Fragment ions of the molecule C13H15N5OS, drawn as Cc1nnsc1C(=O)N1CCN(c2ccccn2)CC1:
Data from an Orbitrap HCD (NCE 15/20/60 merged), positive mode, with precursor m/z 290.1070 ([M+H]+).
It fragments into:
strong (>30%): 162.1027 98.9898 70.9948
medium (5-30%): 96.0442 262.1012 147.0917 168.0479 142.0322 121.0761 44.9793 119.0603 206.0749
